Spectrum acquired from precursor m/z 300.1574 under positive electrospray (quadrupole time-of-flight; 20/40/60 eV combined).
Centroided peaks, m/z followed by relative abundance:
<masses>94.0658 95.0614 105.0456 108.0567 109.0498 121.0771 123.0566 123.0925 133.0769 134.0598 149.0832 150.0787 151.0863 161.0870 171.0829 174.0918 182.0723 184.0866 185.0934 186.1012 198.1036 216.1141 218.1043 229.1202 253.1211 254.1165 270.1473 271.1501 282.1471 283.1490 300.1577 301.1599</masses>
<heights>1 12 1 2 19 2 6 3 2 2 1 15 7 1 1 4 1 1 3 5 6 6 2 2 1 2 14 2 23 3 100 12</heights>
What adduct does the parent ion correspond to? [M+H]+
Predicted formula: C14H17N7O
What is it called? 5-methyl-N-[(2S,3S)-2-(1-methyl-1H-pyrazol-5-yl)oxolan-3-yl]-[1,2,4]triazolo[1,5-a]pyrimidin-7-amine
Elucidated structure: Cc1cc(NC2CCOC2c2ccnn2C)n2ncnc2n1
